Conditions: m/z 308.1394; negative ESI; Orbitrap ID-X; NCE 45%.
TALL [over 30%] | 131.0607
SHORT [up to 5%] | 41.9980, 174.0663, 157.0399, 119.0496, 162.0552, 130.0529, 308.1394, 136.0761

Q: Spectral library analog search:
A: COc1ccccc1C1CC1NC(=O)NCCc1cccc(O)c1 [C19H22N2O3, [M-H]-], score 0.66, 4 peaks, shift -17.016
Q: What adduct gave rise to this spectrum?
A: [M-H]-
Q: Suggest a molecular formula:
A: C18H19N3O2
Q: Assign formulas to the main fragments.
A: 41.9980 CNO-
Q: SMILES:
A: COc1cccc(CCNC(=O)Nc2c[nH]c3ccccc23)c1
